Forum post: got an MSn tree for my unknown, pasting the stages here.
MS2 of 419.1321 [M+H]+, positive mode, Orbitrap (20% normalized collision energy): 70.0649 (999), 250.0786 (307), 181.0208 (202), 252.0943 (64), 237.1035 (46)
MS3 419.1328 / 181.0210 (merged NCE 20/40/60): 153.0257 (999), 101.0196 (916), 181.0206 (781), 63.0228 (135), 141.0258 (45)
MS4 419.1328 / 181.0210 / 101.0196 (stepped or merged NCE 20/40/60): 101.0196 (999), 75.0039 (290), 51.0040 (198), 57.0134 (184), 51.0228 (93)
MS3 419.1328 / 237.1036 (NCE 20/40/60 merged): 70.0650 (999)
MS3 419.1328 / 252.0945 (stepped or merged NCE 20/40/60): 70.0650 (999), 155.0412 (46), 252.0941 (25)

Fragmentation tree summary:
C20H18F3N4O3+, minus C12H15FN2O2 gives C8H3F2N2O+
C20H18F3N4O3+, minus C8H4F2N2O gives C12H14FN2O2+
C20H18F3N4O3+, minus C8H6FNO2 gives C12H12F2N3O+
Neutral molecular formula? C20H17F3N4O3
What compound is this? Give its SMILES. O(C)c1ccc(NC(=O)N2CCCC2c2nc(-c3ccc(F)cc3F)no2)cc1F
